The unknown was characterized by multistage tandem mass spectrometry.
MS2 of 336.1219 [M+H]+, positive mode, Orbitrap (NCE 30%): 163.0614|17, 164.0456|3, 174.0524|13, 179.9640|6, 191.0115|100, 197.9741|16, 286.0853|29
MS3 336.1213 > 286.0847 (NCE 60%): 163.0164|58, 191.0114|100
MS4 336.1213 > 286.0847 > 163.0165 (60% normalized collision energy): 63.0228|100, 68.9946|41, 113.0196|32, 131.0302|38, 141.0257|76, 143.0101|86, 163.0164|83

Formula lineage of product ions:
C15H18F4NO3+ -(CH6O2)-> C14H12F4NO+ -(C7H9NO)-> C7H3F4+
Question: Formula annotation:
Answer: C15H17F4NO3
Question: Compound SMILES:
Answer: COCC1(O)CCN(C(=O)c2cc(C(F)(F)F)ccc2F)CC1
